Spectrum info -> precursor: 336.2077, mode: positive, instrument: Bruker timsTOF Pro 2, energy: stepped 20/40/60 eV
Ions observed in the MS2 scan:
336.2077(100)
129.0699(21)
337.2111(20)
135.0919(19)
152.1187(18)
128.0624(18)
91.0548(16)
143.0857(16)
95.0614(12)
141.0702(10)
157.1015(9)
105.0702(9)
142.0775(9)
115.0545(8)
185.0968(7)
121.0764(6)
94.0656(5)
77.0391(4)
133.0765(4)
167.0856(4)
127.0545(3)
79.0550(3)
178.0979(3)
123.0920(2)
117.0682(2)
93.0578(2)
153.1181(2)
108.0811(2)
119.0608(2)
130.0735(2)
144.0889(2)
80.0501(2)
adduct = [M+H]+
formula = C21H25N3O
smiles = Cn1cc(CC2CN(C(=O)C3C4CCC3(c3ccccc3)C4)C2)cn1
